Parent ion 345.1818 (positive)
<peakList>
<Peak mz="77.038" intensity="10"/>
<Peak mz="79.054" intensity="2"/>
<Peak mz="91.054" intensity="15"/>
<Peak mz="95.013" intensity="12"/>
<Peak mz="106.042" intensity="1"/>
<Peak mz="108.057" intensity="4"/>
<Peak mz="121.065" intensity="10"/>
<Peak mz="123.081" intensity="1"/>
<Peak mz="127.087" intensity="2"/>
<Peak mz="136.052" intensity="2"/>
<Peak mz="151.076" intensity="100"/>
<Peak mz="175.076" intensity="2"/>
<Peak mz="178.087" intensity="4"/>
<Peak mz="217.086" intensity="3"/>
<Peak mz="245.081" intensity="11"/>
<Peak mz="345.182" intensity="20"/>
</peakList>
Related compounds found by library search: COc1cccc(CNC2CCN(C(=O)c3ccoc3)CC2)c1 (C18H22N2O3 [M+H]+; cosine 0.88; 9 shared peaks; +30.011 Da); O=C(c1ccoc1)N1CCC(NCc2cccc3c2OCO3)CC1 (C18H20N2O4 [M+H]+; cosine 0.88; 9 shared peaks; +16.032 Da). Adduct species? [M+H]+. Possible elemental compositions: C9H25FN8O3S (-2.7 ppm), C19H24N2O4 (+2.7 ppm), C24H24O2 (-9.0 ppm), C12H29N2O7P (+9.5 ppm); 53 CHNOPSFCl formulas within 10 ppm. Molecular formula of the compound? C19H24N2O4. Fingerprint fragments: 91.054 = benzyl/tropylium; 77.038 = phenyl. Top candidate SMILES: COc1cc(CNC2CCN(C(=O)c3ccoc3)CC2)cc(OC)c1. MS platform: Bruker timsTOF Pro 2. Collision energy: stepped 20/40/60 eV. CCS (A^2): 185.0.
